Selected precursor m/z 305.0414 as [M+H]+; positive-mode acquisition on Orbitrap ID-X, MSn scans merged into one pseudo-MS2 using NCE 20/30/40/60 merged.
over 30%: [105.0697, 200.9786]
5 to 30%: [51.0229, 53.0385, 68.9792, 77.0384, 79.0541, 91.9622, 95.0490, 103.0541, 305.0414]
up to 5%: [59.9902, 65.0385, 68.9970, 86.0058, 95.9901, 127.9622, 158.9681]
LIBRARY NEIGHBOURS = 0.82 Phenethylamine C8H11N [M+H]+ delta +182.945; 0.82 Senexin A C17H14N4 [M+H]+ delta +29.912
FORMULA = C14H12N2O2S2
FRAGMENTS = 200.9786 C6H5N2O2S2+, 105.0697 C8H9+, 79.0541 C6H7+
DIAGNOSTIC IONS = 77.0384 = phenyl
SMILES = Cc1ccc(CSc2nc3[nH]c(O)cc(=O)c3s2)cc1
